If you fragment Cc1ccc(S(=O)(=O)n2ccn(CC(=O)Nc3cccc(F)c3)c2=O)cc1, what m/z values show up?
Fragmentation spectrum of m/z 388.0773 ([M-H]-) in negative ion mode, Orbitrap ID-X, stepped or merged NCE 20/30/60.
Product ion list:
strong (>30%): 155.0164 388.0766
medium (5-30%): 41.9980 63.9619 91.0547 96.0322 233.0597 249.0546
weak (<5%): 95.0245 107.0495 188.0620 196.0430
